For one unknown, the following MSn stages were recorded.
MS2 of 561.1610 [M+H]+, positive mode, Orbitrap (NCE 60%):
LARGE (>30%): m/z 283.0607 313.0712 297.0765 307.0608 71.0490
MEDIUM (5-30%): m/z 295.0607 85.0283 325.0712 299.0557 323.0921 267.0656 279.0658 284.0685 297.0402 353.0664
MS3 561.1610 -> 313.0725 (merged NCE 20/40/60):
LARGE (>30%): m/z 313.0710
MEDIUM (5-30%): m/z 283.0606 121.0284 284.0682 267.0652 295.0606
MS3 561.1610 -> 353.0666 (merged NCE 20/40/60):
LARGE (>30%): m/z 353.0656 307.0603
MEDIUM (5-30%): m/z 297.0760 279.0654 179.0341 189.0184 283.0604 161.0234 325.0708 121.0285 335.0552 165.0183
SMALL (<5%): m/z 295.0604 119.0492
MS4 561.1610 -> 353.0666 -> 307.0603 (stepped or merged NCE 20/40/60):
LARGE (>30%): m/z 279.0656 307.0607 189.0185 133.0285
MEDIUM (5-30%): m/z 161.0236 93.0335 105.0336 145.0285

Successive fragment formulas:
C27H29O13+ -(C10H16O7)-> C17H13O6+
C27H29O13+ -(C8H16O6)-> C19H13O7+ -(CH2O2)-> C18H11O5+
MolecularFormula: C27H28O13
What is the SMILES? CC1OC(c2c(O)cc3oc(-c4ccc(O)cc4)cc(=O)c3c2O)C(OC2OC(C)C(O)C(O)C2O)C(O)C1=O
